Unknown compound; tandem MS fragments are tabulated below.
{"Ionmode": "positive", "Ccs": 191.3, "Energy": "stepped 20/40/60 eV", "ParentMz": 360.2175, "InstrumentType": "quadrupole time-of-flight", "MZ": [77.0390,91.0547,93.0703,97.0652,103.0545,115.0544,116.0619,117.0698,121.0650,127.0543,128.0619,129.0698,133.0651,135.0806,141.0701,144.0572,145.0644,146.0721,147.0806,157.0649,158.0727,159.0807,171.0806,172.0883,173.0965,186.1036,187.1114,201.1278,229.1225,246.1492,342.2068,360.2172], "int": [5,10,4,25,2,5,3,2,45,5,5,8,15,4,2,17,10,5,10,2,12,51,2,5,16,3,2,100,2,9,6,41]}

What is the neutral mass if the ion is [M+H]+? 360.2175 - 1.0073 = 359.2102 Da.
My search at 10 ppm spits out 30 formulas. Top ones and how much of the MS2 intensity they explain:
C21H29NO4 +1.6 ppm, 96%
C19H26FN5O -5.3 ppm, 94%
C17H25N7O2 +9.0 ppm, 95%
Note: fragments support C21H29NO4 best. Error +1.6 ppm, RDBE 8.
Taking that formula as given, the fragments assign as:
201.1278 C14H17O+, loss of C7H13NO3
159.0807 C11H11O+, loss of C10H19NO3
144.0572 C10H8O+, loss of C11H22NO3
121.0650 C8H9O+, loss of C13H21NO3
97.0652 C6H9O+, loss of C15H21NO3
Explained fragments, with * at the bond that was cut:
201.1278 *C1(c2ccc(OC)cc2)CC2(CCC2)C1
121.0650 *C(=O)C1(*)CC2(CCC2)C1
97.0652 *CC1(*)CCOC1C
Solution: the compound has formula C21H29NO4 and SMILES COc1ccc(C2(C(=O)NCC3(O)CCOC3C)CC3(CCC3)C2)cc1.
